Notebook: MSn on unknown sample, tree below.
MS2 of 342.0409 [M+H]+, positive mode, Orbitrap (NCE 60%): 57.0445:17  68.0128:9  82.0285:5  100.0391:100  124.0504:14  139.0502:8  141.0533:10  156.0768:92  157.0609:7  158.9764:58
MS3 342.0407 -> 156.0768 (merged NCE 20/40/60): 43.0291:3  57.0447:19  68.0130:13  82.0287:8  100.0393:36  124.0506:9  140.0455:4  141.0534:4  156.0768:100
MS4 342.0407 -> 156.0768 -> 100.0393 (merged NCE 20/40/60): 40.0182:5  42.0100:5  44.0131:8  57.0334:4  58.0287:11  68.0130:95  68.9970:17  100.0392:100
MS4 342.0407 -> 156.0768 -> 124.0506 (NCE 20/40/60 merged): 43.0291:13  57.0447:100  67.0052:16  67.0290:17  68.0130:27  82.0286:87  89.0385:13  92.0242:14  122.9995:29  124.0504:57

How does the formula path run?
C14H14Cl2N3O3+ -(C8H4Cl2O)-> C6H10N3O2+ -(C2H4N2)-> C4H6NO2+
C14H14Cl2N3O3+ -(C8H4Cl2O)-> C6H10N3O2+ -(CH4O)-> C5H6N3O+
Q: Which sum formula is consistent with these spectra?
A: C14H13Cl2N3O3
Q: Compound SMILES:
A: COc1cc(OC)nc(NC(=O)Cc2c(Cl)cccc2Cl)n1
